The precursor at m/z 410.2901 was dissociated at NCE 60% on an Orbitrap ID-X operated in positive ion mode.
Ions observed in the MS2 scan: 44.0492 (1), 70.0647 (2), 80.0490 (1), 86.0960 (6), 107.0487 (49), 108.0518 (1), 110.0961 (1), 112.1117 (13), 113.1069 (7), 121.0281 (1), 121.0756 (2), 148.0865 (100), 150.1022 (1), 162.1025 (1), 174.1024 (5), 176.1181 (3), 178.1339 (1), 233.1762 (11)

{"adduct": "[M+H]+", "neutral_mass": "409.2842", "precursor_ion": "C24H36N5O+", "diagnostic_ions": "107.0487 = hydroxybenzyl", "formula": "C24H35N5O", "groups": "tertiary amine, aniline nitrogen, benzene ring, piperazine, pyrimidine", "smiles": "CCCN1CCN(c2ncc3c(n2)CCN(Cc2ccc(OC(C)C)cc2)C3)CC1", "name": "1-(6-{[4-(PROPAN-2-YLOXY)PHENYL]METHYL}-5H,6H,7H,8H-PYRIDO[4,3-D]PYRIMIDIN-2-YL)-4-PROPYLPIPERAZINE"}
